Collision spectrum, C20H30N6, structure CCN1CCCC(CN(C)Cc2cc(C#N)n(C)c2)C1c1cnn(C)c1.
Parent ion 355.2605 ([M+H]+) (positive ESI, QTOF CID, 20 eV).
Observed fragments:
mz,intensity
162.103,100
119.061,100
355.262,7
206.166,7
CCS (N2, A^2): 188.0
